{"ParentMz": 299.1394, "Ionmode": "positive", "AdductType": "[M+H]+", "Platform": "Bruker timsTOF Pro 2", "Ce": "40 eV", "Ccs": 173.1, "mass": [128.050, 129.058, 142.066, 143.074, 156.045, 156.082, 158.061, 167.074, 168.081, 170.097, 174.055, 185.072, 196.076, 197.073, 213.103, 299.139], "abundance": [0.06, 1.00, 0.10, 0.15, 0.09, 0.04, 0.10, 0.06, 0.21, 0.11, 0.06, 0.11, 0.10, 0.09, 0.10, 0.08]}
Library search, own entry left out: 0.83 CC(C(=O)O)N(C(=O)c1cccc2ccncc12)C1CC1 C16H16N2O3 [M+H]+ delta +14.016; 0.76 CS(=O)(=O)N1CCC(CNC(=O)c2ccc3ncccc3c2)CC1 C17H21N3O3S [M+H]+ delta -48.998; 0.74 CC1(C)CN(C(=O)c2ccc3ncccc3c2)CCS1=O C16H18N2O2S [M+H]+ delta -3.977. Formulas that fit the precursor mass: C8H20FN6O3P (+0.9 ppm), C17H18N2O3 (+1.3 ppm), C11H24Cl2N4O (-2.0 ppm), C16H23ClO3 (-4.9 ppm), C11H23ClN2O5 (+8.6 ppm); 33 CHNOPSFCl formulas within 10 ppm. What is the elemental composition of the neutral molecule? C17H18N2O3. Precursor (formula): C17H19N2O3+. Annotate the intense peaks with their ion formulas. 213.103 C13H13N2O+, 185.072 C11H9N2O+, 129.058 C9H7N+. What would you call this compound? 3-[N-cyclopropyl-1-(quinolin-6-yl)formamido]-2-methylpropanoic acid. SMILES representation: CC(CN(C(=O)c1ccc2ncccc2c1)C1CC1)C(=O)O.
